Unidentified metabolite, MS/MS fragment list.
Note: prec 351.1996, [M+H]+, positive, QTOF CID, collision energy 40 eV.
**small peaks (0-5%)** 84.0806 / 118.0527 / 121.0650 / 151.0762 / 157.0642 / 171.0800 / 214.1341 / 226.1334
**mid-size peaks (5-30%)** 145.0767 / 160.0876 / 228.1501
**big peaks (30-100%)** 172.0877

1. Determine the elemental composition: C18H24F2N4O
2. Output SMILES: CC1(C)Cc2c(cnn2-c2ccccn2)CN(CCOCC(F)F)C1
